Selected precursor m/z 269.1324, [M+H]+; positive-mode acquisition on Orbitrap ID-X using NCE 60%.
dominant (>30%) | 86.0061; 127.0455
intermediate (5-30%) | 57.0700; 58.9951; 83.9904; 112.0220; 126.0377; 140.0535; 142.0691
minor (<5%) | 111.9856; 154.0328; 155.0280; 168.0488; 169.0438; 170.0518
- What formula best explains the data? C13H20N2O2S
- Enter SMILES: CC(C)(C)c1ncc(C(=O)NCC2CCCO2)s1
